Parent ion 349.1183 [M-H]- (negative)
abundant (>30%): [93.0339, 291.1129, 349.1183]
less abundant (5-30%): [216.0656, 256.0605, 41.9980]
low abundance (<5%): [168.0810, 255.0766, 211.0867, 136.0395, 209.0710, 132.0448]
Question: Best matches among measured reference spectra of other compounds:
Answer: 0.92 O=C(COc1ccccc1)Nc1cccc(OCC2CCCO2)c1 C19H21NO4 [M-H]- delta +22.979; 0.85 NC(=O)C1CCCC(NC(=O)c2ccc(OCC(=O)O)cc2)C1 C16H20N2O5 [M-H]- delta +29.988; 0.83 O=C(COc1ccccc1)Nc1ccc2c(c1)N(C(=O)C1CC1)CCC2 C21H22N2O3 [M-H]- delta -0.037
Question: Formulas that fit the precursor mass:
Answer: C14H19N6O3P (-0.1 ppm), C14H27N2O2PS2 (+1.2 ppm), C12H22N4O6S (-1.2 ppm), C20H18N2O4 (-3.1 ppm); 41 CHNOPSFCl formulas within 5 ppm
Question: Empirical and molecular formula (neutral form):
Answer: C20H18N2O4
Question: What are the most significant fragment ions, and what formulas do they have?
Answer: 256.0605 C14H10NO4-; 255.0766 C14H11N2O3-; 93.0339 C6H5O-; 41.9980 CNO-
Question: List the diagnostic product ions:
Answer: 41.9980 = cyanate
Question: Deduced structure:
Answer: O=C(COc1ccccc1)Nc1cccc(C(=O)NCc2ccco2)c1
Question: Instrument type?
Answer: Orbitrap ID-X
Question: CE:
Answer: NCE 20/30/60 merged
